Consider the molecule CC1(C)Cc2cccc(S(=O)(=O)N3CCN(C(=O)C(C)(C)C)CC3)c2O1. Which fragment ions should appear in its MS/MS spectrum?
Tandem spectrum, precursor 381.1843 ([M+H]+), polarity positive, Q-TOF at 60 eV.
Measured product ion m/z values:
(87.092) 999 "C4H11N2+"; (85.076) 718 "C4H9N2+"; (119.086) 583 "C9H11+"; (91.054) 526 "C7H7+"; (146.073) 233 "C10H10O+"; (147.081) 175 "C10H11O+"; (163.075) 154; (131.048) 119 "C9H7O+"; (133.065) 104 "C9H9O+"; (132.057) 96 "C9H8O+"; (117.068) 89 "C9H9+"; (117.073) 84; (105.071) 69 "C8H9+"; (145.065) 65 "C10H9O+"; (135.079) 64 "C9H11O+"; (83.059) 58 "C4H7N2+"
